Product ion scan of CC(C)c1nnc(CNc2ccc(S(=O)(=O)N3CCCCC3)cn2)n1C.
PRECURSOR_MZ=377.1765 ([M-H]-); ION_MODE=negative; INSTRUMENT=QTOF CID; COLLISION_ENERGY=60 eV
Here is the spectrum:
91.030 5.6 C5H3N2-
91.042 6.7 C6H5N-
108.033 10.7
110.073 7.8 C5H8N3-
118.040 8.9 C6H4N3-
119.022 6.8
119.027 8.2
135.066 14.7 C6H7N4-
137.083 100.0 C6H9N4-
138.091 7.5
187.099 6.9
214.110 74.6 C11H12N5-
229.133 11.8
230.105 96.8
244.120 11.2
245.128 9.9
Collision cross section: 200.5
